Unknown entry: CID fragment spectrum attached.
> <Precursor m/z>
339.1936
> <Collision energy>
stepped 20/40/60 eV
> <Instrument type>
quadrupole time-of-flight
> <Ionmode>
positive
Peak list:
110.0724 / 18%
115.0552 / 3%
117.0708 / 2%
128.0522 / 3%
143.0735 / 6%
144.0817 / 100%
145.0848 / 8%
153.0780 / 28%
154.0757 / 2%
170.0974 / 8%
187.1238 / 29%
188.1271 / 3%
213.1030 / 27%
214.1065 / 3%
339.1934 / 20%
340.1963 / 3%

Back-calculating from [M+H]+, 339.1936 - 1.0073 yields a neutral mass of 338.1863 Da.
At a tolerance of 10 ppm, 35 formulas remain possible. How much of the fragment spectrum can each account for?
C15H23FN6O2 -1.0 ppm, 86%
C18H22N6O +2.4 ppm, 94%
C16H27N4O2P -2.5 ppm, 85%
C17H27ClN4O -3.0 ppm, 77%
C15H26N6OS -7.6 ppm, 84%
Formula C18H22N6O matches the most product ion signal (+2.4 ppm, 11 rings plus double bonds).
Working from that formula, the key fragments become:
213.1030 C13H13N2O+, loss of C5H10N4
187.1238 C12H15N2+, loss of C6H8N4O
170.0974 C12H12N+, loss of C6H11N5O
153.0780 C6H9N4O+, loss of C12H14N2
144.0817 C10H10N+, loss of C8H13N5O
143.0735 C10H9N+, loss of C8H14N5O
110.0724 C5H8N3+, loss of C13H15N3O
Observed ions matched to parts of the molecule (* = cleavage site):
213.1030 *C(=O)N1CCCn2c(cc3ccccc32)C1
187.1238 *N1CCCn2c(cc3ccccc32)C1
170.0974 *CCCn1c(C*)cc2ccccc21
153.0780 *C(=O)NCc1n[nH]c(CC)n1
Identified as CCc1nc(CNC(=O)N2CCCn3c(cc4ccccc43)C2)n[nH]1 (molecular formula C18H22N6O).
